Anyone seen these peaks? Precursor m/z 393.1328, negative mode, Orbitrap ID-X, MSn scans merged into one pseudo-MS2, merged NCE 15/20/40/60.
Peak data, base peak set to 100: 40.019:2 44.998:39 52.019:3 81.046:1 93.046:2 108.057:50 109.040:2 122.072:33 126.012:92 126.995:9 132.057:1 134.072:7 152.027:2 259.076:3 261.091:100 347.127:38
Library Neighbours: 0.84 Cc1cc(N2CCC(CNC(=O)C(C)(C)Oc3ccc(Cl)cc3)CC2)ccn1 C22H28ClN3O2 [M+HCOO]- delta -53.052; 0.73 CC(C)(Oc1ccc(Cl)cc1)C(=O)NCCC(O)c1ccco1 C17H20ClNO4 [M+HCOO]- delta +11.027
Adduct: [M+HCOO]-
Neutral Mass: 348.1353
Candidate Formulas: C15H22F6S (-0.1 ppm), C17H21ClN4O2 (-2.0 ppm), C18H24N2OS2 (+4.6 ppm), C10H26ClN4O5P (+4.8 ppm); 45 CHNOPSFCl formulas within 5 ppm
Formula: C17H21ClN4O2
Fragments: 347.127 C17H20ClN4O2-; 134.072 C7H8N3-; 126.995 C6H4ClO-; 122.072 C6H8N3-; 108.057 C5H6N3-; 52.019 C3H2N-
Groups: amide, benzene ring, aryl chloride
Smiles: Cc1ccc(NCCNC(=O)C(C)(C)Oc2ccc(Cl)cc2)nn1
